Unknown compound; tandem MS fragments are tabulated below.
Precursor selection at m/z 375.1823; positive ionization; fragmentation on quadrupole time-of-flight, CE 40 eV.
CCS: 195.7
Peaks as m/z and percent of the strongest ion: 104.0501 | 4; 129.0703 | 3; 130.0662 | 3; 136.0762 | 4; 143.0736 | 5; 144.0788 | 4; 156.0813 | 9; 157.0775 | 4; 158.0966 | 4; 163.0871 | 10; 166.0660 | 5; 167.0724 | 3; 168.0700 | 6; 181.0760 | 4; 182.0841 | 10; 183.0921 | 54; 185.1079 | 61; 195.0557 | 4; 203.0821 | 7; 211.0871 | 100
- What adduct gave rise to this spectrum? [M+H]+
- Composition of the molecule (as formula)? C22H22N4O2
- Which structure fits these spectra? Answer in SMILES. c1ccccc1-n1ncc(C(=O)Nc2ccc3c(c2)N(C)CCO3)c1C1CC1
